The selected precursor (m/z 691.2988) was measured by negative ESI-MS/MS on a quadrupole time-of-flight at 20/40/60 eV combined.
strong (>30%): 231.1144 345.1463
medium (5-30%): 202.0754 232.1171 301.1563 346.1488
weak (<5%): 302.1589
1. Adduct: [2M-H]-
2. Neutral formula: C18H22N2O5
3. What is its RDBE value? 9
4. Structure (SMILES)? CCC1(c2ccc(NC(=O)C(C)(C)C(=O)O)cc2)CCC(=O)NC1=O
